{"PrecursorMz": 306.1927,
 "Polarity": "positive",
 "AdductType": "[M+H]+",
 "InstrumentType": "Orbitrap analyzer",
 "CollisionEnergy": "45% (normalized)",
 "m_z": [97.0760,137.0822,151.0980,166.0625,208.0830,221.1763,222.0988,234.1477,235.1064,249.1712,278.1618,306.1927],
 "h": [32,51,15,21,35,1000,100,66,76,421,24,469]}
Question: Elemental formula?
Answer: C15H23N5O2
Question: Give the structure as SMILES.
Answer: CCCCCN1CCCn2c1nc1c2c(=O)n(C)c(=O)n1C
